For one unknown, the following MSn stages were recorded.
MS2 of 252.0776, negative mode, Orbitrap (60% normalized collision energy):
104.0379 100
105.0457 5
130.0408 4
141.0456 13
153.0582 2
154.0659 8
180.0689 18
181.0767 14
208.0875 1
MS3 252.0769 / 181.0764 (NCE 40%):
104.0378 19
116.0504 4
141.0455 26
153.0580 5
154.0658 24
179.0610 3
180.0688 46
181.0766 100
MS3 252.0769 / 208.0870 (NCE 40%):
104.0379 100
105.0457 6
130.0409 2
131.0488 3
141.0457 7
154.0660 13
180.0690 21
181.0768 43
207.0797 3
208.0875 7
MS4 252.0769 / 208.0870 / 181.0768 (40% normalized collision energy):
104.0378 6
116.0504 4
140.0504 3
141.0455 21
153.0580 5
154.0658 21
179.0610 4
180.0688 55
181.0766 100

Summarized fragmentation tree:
C14H10N3O2-, minus CO2 gives C13H10N3-, minus CHN gives C12H9N2-
Q: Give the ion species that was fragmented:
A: [M-H]-
Q: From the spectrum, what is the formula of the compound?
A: C14H11N3O2
Q: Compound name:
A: 4-(1-phenyl-1H-pyrazol-4-yl)-1H-pyrrole-3-carboxylic acid
Q: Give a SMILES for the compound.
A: O=C(O)c1c[nH]cc1-c1cnn(-c2ccccc2)c1
